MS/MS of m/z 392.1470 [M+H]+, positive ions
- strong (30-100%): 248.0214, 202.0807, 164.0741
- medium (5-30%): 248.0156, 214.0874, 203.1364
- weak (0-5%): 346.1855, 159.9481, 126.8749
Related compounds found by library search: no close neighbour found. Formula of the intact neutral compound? C19H25N3O2S2. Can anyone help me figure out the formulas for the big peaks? 248.0214 C12H10NOS2+. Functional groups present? amide, thioether, thiophene. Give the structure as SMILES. CCN(CC(=O)NC(C)C)C(=O)c1c(-n2cccc2)sc2c1CCSC2. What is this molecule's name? 2-{N-ethyl-1-[2-(1H-pyrrol-1-yl)-4H,5H,7H-thieno[2,3-c]thiopyran-3-yl]formamido}-N-(propan-2-yl)acetamide. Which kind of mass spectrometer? Bruker timsTOF Pro 2. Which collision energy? 40 eV. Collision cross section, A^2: 205.7.
